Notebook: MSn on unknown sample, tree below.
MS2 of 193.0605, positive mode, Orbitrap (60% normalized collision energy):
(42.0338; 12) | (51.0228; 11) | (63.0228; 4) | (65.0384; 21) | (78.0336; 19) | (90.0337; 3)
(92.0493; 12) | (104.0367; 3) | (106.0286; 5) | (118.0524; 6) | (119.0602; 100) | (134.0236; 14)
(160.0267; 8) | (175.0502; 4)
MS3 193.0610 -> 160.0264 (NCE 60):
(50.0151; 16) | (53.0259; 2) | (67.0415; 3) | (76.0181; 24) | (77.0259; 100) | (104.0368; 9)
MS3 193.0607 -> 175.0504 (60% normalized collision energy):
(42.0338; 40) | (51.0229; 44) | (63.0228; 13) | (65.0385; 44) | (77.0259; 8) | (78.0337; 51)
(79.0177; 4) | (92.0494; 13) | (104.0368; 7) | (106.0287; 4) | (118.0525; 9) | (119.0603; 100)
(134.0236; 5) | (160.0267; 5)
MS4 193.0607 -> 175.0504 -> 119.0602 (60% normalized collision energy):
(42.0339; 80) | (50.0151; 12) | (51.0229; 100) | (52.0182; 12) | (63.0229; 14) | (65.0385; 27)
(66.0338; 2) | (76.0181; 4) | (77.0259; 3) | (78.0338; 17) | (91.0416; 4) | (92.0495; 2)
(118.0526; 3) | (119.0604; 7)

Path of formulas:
C9H9N2O3+ -(CH5O)-> C8H4N2O2+
C9H9N2O3+ -(H2O)-> C9H7N2O2+ -(C2O2)-> C7H7N2+
1. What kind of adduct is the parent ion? [M+H]+
2. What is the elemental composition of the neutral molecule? C9H8N2O3
3. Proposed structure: Cn1cc(-c2ccoc2C(=O)O)cn1
